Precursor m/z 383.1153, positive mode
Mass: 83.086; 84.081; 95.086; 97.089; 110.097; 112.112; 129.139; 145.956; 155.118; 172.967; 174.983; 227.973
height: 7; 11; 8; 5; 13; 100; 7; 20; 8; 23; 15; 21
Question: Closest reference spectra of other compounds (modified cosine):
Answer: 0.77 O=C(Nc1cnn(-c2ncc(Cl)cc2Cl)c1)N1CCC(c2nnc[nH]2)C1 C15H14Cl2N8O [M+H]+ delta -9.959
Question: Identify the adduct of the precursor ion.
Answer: [M+H]+
Question: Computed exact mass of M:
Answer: 382.1076
Question: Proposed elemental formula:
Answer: C16H20Cl2N6O
Question: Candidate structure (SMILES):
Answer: CC1CCCN(C(=O)Nc2cnn(-c3ncc(Cl)cc3Cl)c2)C1CN
Question: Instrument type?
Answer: Bruker timsTOF Pro 2
Question: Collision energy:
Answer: 60 eV
Question: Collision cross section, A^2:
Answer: 197.7
